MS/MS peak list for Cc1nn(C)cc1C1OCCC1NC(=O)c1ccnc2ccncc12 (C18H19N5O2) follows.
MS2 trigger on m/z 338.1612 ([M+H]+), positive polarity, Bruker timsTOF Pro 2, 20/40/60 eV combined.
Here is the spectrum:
**dominant [30-100%]** 129.0456 [C8H5N2+]	157.0411 [C9H5N2O+]	338.1623 [C18H20N5O2+]
**intermediate [5-30%]** 102.0348 [C7H4N+]	103.0420 [C7H5N+]	109.0768 [C6H9N2+]	131.0607 [C8H7N2+]	174.0672 [C9H8N3O+]	208.1092 [C10H14N3O2+]	242.0933 [C13H12N3O2+]	320.1518 [C18H18N5O+]
**minor [0-5%]** 97.0769 [C5H9N2+]	159.0560 [C9H7N2O+]	165.1030 [C9H13N2O+]	308.1515 [C17H18N5O+]
Ion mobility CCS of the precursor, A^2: 175.6
